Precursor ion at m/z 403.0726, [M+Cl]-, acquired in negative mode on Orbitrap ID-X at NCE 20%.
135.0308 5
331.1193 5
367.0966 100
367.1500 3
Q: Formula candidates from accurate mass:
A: C9H23ClFN4O6P (+1.1 ppm), C19H17ClN4O2 (-2.2 ppm), C15H18FN4O4P (-4.8 ppm); 71 CHNOPSFCl formulas within 5 ppm
Q: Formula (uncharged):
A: C19H17ClN4O2
Q: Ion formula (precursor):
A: C19H17Cl2N4O2-
Q: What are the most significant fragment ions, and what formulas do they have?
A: 367.0966 C19H16ClN4O2-, 331.1193 C19H15N4O2-
Q: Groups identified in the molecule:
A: amide; benzene ring; pyrazole; aryl chloride
Q: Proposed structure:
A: NC(=O)CC(NC(=O)c1cn[nH]c1-c1ccccc1Cl)c1ccccc1
